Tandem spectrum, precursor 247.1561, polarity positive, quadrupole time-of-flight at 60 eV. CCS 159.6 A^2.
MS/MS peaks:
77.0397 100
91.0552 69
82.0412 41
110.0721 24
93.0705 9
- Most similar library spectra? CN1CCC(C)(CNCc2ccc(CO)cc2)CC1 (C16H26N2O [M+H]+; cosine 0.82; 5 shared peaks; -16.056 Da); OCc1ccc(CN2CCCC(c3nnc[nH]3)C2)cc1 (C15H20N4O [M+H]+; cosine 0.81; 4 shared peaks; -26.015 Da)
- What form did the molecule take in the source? [M+H-NH3]+
- Calculate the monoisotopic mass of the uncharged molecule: 263.1746
- Formulas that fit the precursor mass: C10H22FN5O2 (-1.4 ppm), C13H21N5O (+2.9 ppm), C10H25N5OS (-9.9 ppm); 7 CHNOPSFCl formulas within 10 ppm
- Which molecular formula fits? C13H21N5O
- Structure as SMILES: CCn1ncc(CNC(=O)C2CC3CC(N)C3C2)n1
